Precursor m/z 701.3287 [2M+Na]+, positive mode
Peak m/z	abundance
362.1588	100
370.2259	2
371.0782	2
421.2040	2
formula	C18H21N5O2
instrument	Bruker timsTOF Pro 2
collision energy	20 eV
